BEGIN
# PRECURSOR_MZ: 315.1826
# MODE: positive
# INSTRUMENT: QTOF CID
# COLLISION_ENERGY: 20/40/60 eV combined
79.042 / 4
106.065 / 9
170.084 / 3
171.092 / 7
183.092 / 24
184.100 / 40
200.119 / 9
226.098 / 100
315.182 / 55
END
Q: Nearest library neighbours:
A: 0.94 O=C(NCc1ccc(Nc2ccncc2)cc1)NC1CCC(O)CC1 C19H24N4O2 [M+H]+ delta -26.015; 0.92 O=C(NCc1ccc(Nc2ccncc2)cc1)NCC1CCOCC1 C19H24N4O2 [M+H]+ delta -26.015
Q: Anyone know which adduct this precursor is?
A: [M+H]+
Q: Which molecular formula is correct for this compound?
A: C17H22N4O2
Q: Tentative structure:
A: c1cc(CNC(=O)NC(C)CCO)ccc1Nc1ccncc1
